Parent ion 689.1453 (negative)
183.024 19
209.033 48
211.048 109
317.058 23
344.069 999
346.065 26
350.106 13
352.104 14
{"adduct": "[2M-H]-", "neutral_mass": "345.0759", "formula": "C14H14F3N3O2S", "rdbe": "8", "instrument": "Bruker timsTOF Pro 2", "collision_energy": "40 eV", "ccs": "243.1"}
